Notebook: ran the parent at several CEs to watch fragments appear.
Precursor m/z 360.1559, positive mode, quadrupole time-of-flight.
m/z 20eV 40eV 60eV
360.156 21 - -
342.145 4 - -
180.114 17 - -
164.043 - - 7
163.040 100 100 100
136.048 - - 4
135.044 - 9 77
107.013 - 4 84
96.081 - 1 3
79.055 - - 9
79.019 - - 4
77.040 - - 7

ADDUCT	[M+H]+
FORMULA	C18H21N3O5
SMILES	Cc1noc(CC2(O)CCCN(C(=O)c3ccc4c(c3)OCCO4)C2)n1
